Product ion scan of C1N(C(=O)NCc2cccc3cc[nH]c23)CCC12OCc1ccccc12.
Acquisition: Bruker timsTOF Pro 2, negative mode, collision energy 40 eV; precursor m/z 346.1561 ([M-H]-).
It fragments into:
S (> 30 %)	174.091 [C11H12NO-] / 171.056 [C10H7N2O-] / 156.082 [C11H10N-] / 144.081 [C10H10N-] / 117.070 [C9H9-]
M (5–30 %)	172.076 [C11H10NO-] / 158.064 / 145.077 [C9H9N2-] / 143.063 / 116.049 [C8H6N-] / 115.053 [C9H7-]
CCS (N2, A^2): 181.8
